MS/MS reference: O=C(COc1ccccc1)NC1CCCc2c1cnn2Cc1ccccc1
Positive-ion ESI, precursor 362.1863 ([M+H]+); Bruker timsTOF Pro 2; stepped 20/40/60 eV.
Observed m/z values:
91.055 100 C7H7+
121.076 18 C7H9N2+
211.123 36 C14H15N2+
362.187 66 C22H24N3O2+
CCS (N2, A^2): 189.9
